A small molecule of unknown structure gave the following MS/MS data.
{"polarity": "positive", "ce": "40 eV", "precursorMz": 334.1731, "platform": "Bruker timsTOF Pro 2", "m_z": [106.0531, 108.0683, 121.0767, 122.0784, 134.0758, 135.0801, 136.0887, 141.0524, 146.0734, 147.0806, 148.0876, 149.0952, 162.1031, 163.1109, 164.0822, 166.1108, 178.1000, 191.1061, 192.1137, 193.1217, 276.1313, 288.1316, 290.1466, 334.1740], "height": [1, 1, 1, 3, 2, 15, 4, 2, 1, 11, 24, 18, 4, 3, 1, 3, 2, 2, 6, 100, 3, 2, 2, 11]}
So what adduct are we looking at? [M+H]+
Chemical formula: C18H21F2N3O
Give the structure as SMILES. Cc1nc(N2CCOCC2)ccc1NC(C)c1cc(F)cc(F)c1
